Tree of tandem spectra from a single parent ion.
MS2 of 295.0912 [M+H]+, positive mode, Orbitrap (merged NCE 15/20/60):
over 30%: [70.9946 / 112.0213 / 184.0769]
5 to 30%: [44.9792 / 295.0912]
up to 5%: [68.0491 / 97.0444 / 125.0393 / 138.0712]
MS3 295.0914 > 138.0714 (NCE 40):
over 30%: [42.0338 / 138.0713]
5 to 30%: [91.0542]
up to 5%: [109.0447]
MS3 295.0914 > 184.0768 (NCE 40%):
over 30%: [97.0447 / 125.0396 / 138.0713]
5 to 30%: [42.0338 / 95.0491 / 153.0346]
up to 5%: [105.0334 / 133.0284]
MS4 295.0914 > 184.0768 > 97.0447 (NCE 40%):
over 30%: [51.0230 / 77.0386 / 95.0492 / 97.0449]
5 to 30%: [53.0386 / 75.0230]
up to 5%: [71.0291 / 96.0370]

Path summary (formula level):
C14H16FN2O2S+ -(C6H7NO2S)-> C8H9FN+
C14H16FN2O2S+ -(C5H5NS)-> C9H11FNO2+ -(C3H5NO2)-> C6H6F+
formula	C14H15FN2O2S
smiles	Cc1ncc(CN(C)C(C(=O)O)c2ccccc2F)s1
